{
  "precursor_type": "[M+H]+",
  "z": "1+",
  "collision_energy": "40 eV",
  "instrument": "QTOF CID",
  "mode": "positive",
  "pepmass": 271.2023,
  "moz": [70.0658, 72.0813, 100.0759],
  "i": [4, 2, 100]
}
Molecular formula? C14H26N2O3
Informative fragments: 100.0759 = methylene-morpholinium; 70.0658 = pyrrolinium (proline/pyrrolidine immonium)
Report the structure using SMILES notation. CCCC1(CO)CCN(C(=O)CN2CCOCC2)C1
Title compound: 1-[3-(hydroxymethyl)-3-propylpyrrolidin-1-yl]-2-(morpholin-4-yl)ethan-1-one
